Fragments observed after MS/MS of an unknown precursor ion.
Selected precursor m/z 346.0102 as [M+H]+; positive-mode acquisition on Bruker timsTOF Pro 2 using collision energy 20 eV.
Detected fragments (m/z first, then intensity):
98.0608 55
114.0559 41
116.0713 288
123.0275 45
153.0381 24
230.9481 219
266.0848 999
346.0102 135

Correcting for [M+H]+, the parent compound comes out at 346.0102 - 1.0073 = 345.0029 Da.
Elemental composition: C13H16BrNO3S, -1.5 ppm, RDBE 6.
Fragment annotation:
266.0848 C13H16NO3S+, loss of hydrogen bromide (BrH)
230.9481 C8H8BrOS+, loss of C5H9NO2
123.0275 C7H7S+, loss of C6H10BrNO3
116.0713 C5H10NO2+, loss of C8H7BrOS
114.0559 C5H8NO2+, loss of C8H9BrOS
98.0608 C5H8NO+, loss of C8H9BrO2S
Compound: O=C(O)C1CCN(C(=O)CCCc2ccc(Br)s2)C1; Formula: C13H16BrNO3S
